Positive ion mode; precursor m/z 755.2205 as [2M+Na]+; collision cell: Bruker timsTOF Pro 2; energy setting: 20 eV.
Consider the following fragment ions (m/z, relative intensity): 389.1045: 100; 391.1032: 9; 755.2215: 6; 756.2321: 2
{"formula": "C19H18N4O2S", "fragments": "389.1045 C19H18N4NaO2S+"}
